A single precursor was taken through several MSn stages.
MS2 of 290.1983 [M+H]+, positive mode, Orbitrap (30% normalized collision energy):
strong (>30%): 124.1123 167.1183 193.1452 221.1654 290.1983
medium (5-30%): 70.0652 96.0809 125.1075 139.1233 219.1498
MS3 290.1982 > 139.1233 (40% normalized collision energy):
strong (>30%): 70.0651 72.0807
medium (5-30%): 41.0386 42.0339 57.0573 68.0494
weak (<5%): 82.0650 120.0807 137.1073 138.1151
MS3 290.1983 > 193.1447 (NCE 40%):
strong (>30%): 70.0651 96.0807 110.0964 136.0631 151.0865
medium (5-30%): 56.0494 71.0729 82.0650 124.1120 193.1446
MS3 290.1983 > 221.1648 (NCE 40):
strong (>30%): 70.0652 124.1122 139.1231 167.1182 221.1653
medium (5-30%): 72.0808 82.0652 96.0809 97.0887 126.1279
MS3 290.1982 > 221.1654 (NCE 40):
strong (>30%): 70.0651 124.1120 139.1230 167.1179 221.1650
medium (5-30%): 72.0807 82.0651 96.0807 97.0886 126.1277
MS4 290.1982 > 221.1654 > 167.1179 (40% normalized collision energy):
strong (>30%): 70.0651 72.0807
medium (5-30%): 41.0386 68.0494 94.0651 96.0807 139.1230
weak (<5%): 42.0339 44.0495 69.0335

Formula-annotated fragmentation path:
C15H24N5O+ -(C7H9N3O)-> C8H15N2+
C15H24N5O+ -(C5H7NO)-> C10H17N4+
C15H24N5O+ -(C2H3N3)-> C13H21N2O+ -(C4H6)-> C9H15N2O+
{"formula": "C15H23N5O", "smiles": "O=C1C(N2CCCC(Cn3ccnn3)C2)CCN1C1CC1"}
